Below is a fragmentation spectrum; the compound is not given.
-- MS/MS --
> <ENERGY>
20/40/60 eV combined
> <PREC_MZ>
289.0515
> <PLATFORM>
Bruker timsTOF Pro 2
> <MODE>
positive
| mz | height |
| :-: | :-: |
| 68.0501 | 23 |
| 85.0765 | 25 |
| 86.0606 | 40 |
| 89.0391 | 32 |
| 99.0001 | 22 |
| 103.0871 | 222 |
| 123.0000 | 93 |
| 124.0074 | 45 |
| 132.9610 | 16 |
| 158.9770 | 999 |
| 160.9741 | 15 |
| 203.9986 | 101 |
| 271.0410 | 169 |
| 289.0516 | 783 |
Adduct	[M+H]+
Formula	C12H14Cl2N2O2
Groups	amide, alcohol, secondary amine, benzene ring, pyrrolidine, aryl chloride
Smiles	O=C(Cc1c(Cl)cccc1Cl)NC1CNCC1O
